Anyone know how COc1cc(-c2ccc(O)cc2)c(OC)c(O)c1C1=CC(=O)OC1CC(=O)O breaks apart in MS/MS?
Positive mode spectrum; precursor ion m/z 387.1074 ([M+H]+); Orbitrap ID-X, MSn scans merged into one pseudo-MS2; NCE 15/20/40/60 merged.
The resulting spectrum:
210.0677 6
211.0756 3
224.0834 4
225.0913 17
235.0755 4
239.0703 4
251.0703 5
253.0861 10
265.0861 4
267.0653 10
267.1017 24
281.0814 4
285.1126 8
295.0970 6
297.1126 8
299.0918 6
309.0760 12
313.1074 17
341.1023 100
